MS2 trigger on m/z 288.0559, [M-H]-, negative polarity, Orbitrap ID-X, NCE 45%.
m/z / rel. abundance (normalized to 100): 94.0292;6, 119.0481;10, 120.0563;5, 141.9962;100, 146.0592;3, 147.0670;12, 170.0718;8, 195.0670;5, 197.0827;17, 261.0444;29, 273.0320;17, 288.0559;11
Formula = C12H11N5O2S
Smiles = Cc1cnn2cc(NS(=O)(=O)c3cccnc3)cnc12
